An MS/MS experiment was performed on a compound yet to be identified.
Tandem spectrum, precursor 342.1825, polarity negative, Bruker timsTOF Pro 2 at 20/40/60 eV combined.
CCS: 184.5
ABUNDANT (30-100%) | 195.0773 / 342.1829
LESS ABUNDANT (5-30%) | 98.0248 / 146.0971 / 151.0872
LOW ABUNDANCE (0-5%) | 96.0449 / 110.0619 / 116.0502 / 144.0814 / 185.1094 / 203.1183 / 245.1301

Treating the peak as [M-H]- leaves a neutral of 342.1825 + 1.0073 = 343.1898 Da.
formula_candidates=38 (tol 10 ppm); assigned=C19H25N3O3; error=+0.5 ppm; rdbe=9
Taking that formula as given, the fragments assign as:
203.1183 C12H15N2O-, loss of C7H9NO2
195.0773 C9H11N2O3-, loss of C10H13N
151.0872 C8H11N2O-, loss of C11H13NO2
146.0971 C10H12N-, loss of C9H12N2O3
144.0814 C10H10N-, loss of C9H14N2O3
98.0248 C4H4NO2-, loss of C15H20N2O
96.0449 C5H6NO-, loss of C14H18N2O2
Substructure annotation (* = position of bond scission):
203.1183 *NCC(=O)N1CCCCc2ccccc21
195.0773 *C(=O)CNC(=O)CC1CCCC(=O)N1
146.0971 *N1CCCCc2ccccc21
144.0814 *N1CCCCc2ccccc21
Verdict: O=C(CC1CCCC(=O)N1)NCC(=O)N1CCCCc2ccccc21 (formula C19H25N3O3).
